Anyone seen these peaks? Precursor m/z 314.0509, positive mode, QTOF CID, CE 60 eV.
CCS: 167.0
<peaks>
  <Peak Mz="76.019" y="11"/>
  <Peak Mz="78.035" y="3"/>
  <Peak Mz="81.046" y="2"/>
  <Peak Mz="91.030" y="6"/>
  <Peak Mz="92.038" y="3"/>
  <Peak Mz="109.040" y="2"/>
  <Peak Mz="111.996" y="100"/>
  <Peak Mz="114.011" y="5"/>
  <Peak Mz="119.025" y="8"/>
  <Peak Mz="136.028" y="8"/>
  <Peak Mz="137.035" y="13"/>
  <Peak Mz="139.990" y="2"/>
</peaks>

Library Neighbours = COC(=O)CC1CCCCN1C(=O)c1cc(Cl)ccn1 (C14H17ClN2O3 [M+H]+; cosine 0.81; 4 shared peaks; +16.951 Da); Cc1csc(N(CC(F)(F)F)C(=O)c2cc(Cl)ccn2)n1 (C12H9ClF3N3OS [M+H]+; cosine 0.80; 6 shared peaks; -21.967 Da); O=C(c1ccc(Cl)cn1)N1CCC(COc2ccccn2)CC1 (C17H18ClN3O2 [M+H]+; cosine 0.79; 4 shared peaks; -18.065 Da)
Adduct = [M+H]+
Candidate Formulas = C14H14ClFNO2P (+0.5 ppm), C13H10ClF2N3O2 (+2.1 ppm), C10H17Cl2N3O2S (+5.7 ppm), C5H15Cl2F2N7S (-5.9 ppm), C16H6F3N3O (-8.5 ppm); 68 CHNOPSFCl formulas within 10 ppm
Formula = C13H10ClF2N3O2
Smiles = O=C(Nc1cccnc1OCC(F)F)c1ccc(Cl)cn1
Name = 5-chloro-N-[2-(2,2-difluoroethoxy)pyridin-3-yl]pyridine-2-carboxamide
